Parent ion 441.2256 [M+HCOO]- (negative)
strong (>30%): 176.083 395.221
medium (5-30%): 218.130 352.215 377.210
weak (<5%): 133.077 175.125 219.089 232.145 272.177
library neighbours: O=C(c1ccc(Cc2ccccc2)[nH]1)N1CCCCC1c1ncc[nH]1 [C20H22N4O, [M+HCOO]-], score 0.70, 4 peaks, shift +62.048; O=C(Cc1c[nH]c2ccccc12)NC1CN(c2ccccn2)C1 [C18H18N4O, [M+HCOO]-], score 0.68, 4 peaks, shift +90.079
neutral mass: 396.2274
candidate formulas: C21H28N6O2 (+0.1 ppm), C18H37FN2O2S2 (-1.6 ppm), C16H31F3N6S (-2.3 ppm), C13H29FN8O5 (+7.3 ppm); 57 CHNOPSFCl formulas within 10 ppm
formula: C21H28N6O2
fragments: 395.221 C21H27N6O2-, 377.210 C21H25N6O-, 352.215 C20H26N5O-, 218.130 C12H16N3O-, 176.083 C9H10N3O-, 175.125 C11H15N2-
neutral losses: CH2O2 (formic acid from the adduct) to 395.221
smiles: CC1CCCN(c2cc(C(=O)NCC3CCn4ncc(C(N)=O)c4C3)ccn2)C1
instrument: Bruker timsTOF Pro 2
collision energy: 40 eV
ccs: 208.6
